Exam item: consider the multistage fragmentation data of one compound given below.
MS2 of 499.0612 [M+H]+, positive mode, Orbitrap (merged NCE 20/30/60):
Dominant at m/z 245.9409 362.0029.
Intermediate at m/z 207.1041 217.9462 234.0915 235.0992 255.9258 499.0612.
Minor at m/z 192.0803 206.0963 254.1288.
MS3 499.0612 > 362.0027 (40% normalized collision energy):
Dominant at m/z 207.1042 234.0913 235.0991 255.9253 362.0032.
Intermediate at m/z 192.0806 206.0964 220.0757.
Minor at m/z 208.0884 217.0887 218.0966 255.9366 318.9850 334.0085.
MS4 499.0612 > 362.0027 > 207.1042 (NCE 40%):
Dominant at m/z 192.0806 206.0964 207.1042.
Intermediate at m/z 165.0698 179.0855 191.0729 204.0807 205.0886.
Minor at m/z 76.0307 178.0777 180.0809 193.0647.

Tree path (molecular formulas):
C22H20IN4O2+ -(C6H7N3O)-> C16H13INO+ -(CIO)-> C15H13N+
formula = C22H19IN4O2
smiles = Cc1ccc(C2Nc3ccc(I)cc3C(=O)N2NC(=O)c2ccncc2)c(C)c1
